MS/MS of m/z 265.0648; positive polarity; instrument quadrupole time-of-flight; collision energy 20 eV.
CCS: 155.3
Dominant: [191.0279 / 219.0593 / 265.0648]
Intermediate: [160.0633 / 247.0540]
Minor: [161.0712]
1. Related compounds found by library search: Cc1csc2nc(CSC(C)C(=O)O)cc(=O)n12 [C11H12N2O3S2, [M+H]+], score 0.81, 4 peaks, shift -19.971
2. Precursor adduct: [M+H]+
3. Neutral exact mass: 264.0569
4. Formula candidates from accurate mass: C9H13FN2O4S (-1.8 ppm), C12H12N2O3S (+2.5 ppm), C8H12N2O8 (-7.0 ppm); 40 CHNOPSFCl formulas within 10 ppm
5. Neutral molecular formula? C12H12N2O3S
6. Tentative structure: c1cccc2nc(CSC(C)C(=O)O)[nH]c(=O)c12
